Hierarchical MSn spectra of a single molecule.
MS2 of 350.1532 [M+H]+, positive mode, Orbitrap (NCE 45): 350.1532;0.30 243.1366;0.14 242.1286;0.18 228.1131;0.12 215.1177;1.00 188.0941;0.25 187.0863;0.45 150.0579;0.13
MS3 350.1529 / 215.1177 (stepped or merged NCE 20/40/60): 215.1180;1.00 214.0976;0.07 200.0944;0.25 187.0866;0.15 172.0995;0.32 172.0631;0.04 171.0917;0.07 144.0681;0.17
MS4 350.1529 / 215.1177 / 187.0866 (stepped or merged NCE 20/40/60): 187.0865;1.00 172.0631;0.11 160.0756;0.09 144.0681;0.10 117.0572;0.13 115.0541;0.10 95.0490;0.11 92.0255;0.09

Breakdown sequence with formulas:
C17H24N3O3S+, minus C4H9NO2S gives C13H15N2O+, minus C2H4 gives C11H11N2O+
State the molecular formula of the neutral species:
C17H23N3O3S
Propose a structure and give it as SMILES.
O=S(=O)(CCC)N1CCCn2nc(-c3cccc(OC)c3)cc2C1
Identify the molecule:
2-(3-METHOXYPHENYL)-5-(PROPANE-1-SULFONYL)-4H,5H,6H,7H,8H-PYRAZOLO[1,5-A][1,4]DIAZEPINE
